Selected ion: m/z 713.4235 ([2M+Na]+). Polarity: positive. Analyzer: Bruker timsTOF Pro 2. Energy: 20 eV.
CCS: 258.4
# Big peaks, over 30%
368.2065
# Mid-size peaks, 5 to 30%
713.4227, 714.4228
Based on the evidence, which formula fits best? C18H27N5O2. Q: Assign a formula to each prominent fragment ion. 368.2065 C18H27N5NaO2+.
